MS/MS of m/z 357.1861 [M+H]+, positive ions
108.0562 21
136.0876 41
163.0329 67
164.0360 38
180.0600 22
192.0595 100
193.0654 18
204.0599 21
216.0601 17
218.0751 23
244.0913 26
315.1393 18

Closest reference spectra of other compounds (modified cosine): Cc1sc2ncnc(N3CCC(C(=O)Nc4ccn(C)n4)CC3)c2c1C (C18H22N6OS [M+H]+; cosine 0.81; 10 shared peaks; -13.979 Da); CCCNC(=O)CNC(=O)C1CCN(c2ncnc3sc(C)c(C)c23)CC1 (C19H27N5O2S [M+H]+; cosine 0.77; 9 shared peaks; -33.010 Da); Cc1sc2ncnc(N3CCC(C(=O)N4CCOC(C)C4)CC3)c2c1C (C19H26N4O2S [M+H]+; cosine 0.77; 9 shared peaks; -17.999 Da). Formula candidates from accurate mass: C20H27F3S (+0.7 ppm), C18H24N6S (+1.4 ppm), C14H24N6O5 (-5.6 ppm); 54 CHNOPSFCl formulas within 10 ppm. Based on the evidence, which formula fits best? C18H24N6S. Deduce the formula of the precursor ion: C18H25N6S+. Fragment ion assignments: 244.0913 C13H14N3S+; 218.0751 C11H12N3S+; 192.0595 C9H10N3S+; 163.0329 C8H7N2S+; 136.0876 C7H10N3+. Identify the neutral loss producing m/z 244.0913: C5H11N3. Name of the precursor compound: 1-{6-ethylthieno[2,3-d]pyrimidin-4-yl}-4-[4-(propan-2-yl)-4H-1,2,4-triazol-3-yl]piperidine. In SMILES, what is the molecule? C1CC(c2nncn2C(C)C)CCN1c1ncnc2sc(CC)cc12. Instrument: Bruker timsTOF Pro 2. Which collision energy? 60 eV. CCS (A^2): 182.9.
